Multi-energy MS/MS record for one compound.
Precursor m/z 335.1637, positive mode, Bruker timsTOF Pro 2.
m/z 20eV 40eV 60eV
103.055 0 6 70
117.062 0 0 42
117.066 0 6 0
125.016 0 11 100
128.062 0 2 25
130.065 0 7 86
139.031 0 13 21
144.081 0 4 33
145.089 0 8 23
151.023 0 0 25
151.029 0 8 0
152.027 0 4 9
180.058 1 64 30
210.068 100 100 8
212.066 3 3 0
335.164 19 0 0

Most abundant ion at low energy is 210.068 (C11H13ClNO+); at high energy it is 125.016 (C7H6Cl+).
{"adduct": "[M+H]+", "fragments": "210.068 C11H13ClNO+, 180.058 C10H11ClN+, 145.089 C10H11N+, 144.081 C10H10N+, 139.031 C8H8Cl+, 130.065 C9H8N+, 128.062 C10H8+, 125.016 C7H6Cl+", "formula": "C17H23ClN4O", "smiles": "c1cc(Cl)cc(C2CN(Cc3ncnn3CC(C)C)CCO2)c1"}
